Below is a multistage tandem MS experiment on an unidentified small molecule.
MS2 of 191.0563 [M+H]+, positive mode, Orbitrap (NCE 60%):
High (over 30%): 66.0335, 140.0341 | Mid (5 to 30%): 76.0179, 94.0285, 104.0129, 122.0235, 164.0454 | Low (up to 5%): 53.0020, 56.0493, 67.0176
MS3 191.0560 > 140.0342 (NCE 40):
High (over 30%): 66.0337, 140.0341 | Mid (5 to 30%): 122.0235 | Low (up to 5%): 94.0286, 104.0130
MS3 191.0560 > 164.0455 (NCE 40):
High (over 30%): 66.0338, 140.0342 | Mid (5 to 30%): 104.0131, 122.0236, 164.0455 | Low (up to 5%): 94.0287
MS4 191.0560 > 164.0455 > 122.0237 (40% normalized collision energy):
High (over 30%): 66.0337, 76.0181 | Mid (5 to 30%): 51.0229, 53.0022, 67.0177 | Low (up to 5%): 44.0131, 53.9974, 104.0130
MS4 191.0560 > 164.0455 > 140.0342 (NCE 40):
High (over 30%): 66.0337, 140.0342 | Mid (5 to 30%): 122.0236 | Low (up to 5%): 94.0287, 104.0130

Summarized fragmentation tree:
C8H7N4O2+ -(CHN)-> C7H6N3O2+ -(CH2N2)-> C6H4NO2+
{"formula": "C8H6N4O2", "smiles": "O=C(O)c1ccnc(-n2cncn2)c1"}
